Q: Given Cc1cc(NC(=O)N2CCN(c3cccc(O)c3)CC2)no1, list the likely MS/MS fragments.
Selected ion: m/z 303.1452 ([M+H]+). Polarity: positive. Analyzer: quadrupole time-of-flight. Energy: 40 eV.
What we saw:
69.9936 4
83.0252 4
107.0502 4
122.0604 6
125.0351 79
134.0614 7
135.0659 5
136.0760 96
148.0777 3
176.0952 4
177.1020 7
179.1185 100
